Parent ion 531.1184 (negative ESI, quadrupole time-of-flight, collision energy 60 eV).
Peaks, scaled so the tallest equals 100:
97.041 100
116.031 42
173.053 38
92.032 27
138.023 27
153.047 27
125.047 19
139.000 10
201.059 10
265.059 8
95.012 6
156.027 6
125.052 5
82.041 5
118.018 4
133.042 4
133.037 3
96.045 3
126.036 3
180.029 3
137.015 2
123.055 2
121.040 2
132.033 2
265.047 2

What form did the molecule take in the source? [2M-H]-. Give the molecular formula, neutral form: C8H9F3N4O3. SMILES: Cn1cc(C(=O)NC(CC(=O)O)C(F)(F)F)nn1.
